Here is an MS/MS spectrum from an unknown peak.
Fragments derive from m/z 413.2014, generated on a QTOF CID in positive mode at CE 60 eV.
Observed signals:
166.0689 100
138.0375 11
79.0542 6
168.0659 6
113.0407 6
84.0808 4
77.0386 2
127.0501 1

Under [M+H]+, neutral M equals 413.2014 - 1.0073 = 412.1941 Da.
Exam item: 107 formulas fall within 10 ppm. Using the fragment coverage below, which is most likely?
C12H29N8O6P -1.6 ppm, 100%
C16H27F3N4O5 +1.9 ppm, 100%
C22H28N4O2S +2.0 ppm, 100%
On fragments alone C22H28N4O2S and C12H29N8O6P are a draw. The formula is C22H28N4O2S (+2.0 ppm, RDBE 11).
Taking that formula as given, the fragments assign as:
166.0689 C9H12NS+, loss of C13H17N3O2
138.0375 C7H8NS+, loss of C15H21N3O2
84.0808 C5H10N+, loss of C17H19N3O2S; tetrahydropyridinium (piperidine type)
79.0542 C6H7+, loss of C16H22N4O2S
Cleaved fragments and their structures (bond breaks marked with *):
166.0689 *CCc1nc2c(s1)CCCC2
138.0375 *c1nc2c(s1)CCCC2
79.0542 *c1ccccc1
What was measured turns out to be CN(C(=O)NCCc1nc2c(s1)CCCC2)C1CCCN(c2ccccc2)C1=O, i.e. C22H28N4O2S.
